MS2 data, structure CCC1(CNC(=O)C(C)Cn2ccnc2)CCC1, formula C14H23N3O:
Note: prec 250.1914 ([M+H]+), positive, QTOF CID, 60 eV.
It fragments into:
<5%: 117.072 109.077 [C6H9N2+] 97.103 [C7H13+] 81.070 [C6H9+] 77.039 [C6H5+]
5-30%: 95.024
>30%: 86.059 [C4H8NO+] 69.045 [C3H5N2+]
